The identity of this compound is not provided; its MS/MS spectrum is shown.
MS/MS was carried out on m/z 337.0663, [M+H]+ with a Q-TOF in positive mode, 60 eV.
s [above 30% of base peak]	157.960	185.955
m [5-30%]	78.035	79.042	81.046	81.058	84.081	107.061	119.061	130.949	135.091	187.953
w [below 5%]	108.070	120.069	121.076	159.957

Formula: C14H17BrN4O
Smiles: Cn1cc(Br)cc1C(=O)N1CCCCC1c1ncc[nH]1
